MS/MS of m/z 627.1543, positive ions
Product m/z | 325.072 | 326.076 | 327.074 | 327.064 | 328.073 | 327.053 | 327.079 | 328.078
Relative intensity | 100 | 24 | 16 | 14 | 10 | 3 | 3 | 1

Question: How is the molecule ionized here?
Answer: [2M+Na]+
Question: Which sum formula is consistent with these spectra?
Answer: C16H15ClN2O2
Question: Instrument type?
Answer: Bruker timsTOF Pro 2
Question: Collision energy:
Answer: 40 eV
Question: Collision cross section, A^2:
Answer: 286.1
